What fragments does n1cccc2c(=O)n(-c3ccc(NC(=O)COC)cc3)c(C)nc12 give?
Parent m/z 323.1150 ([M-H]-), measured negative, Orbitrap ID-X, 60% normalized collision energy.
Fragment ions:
41.9980   149 "CNO-"; 131.0607   651; 159.0429   1000 "C8H5N3O-"; 160.0508   857 "C8H6N3O-"; 191.0327   186; 203.0810   180; 208.0870   140 "C13H10N3-"; 251.0929   619 "C14H11N4O-"
